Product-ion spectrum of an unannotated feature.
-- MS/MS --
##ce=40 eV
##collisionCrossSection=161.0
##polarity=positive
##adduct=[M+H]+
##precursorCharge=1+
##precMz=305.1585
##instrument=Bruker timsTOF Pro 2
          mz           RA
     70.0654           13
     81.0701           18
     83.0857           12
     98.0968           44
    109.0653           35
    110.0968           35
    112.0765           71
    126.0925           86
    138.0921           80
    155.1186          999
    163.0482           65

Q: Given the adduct [M+H]+, what is the neutral mass? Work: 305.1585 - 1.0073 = 304.1512 Da.
Taking C13H19F3N4O from the 23 candidates at 10 ppm (+0.4 ppm error, RDBE 5).
Proposed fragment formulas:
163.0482 C6H6F3N2+, loss of C7H14N2O
155.1186 C8H15N2O+, loss of C5H5F3N2
138.0921 C8H12NO+, loss of C5H8F3N3
126.0925 C7H12NO+, loss of C6H8F3N3
112.0765 C6H10NO+, loss of C7H10F3N3
110.0968 C7H12N+, loss of C6H8F3N3O
109.0653 C7H9O+, loss of C6H11F3N4
98.0968 C6H12N+, loss of C7H8F3N3O
Substructures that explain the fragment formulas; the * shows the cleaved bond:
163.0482 *Cc1nccn1CC(F)(F)F
155.1186 *CN1CC(C(N)=O)CCC1C
138.0921 *CN1CC(C(*)=O)CCC1C
112.0765 *C(C)CCC(*)C(N)=O
What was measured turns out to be CC1CCC(C(N)=O)CN1Cc1nccn1CC(F)(F)F, i.e. C13H19F3N4O.
